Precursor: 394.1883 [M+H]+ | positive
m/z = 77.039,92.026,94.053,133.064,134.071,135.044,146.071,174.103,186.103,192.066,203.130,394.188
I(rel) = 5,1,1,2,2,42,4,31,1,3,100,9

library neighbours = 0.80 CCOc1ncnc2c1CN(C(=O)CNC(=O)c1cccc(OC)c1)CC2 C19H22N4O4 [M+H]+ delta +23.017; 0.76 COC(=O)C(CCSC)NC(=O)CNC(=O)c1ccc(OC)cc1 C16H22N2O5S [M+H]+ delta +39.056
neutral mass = 393.1801
candidate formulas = C21H23N5O3 (+2.4 ppm), C21H26ClF2N3 (+6.8 ppm), C16H31F4NOS2 (+6.9 ppm), C15H28FN5O4S (-9.1 ppm); 81 CHNOPSFCl formulas within 10 ppm
formula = C21H23N5O3
diagnostic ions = 135.044 = methylenedioxybenzyl or methoxybenzoyl; 77.039 = phenyl
groups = amide, methoxy, benzene ring, pyridine, piperidine
smiles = COc1ccccc1C(=O)NCC(=O)N1CCCC(c2nnc3ccccn23)C1
name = 2-methoxy-N-[2-oxo-2-(3-{[1,2,4]triazolo[4,3-a]pyridin-3-yl}piperidin-1-yl)ethyl]benzamide
instrument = Bruker timsTOF Pro 2
collision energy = stepped 20/40/60 eV
ccs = 186.7
